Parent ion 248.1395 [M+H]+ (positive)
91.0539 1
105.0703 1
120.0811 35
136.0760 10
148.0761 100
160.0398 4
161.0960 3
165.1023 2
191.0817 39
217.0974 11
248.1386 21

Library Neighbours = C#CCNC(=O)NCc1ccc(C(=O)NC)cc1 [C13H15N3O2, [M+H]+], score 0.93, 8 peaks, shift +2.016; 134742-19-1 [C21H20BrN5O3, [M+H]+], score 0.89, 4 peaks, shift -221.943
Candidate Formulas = C13H17N3O2 (+0.6 ppm), C10H18FN3O3 (-4.0 ppm), C12H22ClNO2 (-6.8 ppm); 6 CHNOPSFCl formulas within 10 ppm
Formula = C13H17N3O2
Smiles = N(C)C(=O)c1ccc(CNC(=O)NCC=C)cc1
Name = N-methyl-4-({[(prop-2-en-1-yl)carbamoyl]amino}methyl)benzamide
Instrument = Bruker timsTOF Pro 2
Collision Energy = 20 eV
Ccs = 162.8
